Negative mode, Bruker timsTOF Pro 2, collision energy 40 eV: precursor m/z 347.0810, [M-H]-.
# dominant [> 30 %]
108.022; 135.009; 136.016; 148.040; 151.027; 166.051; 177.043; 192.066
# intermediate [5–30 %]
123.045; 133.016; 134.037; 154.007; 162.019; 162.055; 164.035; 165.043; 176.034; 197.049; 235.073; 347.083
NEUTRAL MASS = 348.0877
PRECURSOR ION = C17H16ClN2O4-
FRAGMENTS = 192.066 C10H10NO3-; 166.051 C8H8NO3-; 164.035 C8H6NO3-; 148.040 C8H6NO2-; 135.009 C7H3O3-
FORMULA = C17H17ClN2O4
RDBE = 10
SMILES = O=C(NCCNC(=O)c1ccc(OC)cc1O)c1ccccc1Cl
